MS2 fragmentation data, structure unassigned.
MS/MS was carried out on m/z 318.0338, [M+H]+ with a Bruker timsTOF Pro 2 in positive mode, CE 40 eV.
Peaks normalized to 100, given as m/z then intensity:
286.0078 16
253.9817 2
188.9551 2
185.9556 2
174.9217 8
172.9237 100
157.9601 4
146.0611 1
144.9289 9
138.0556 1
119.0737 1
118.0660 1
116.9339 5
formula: C12H16BrNO4
smiles: COCC1CC(OC)CN1C(=O)c1coc(Br)c1
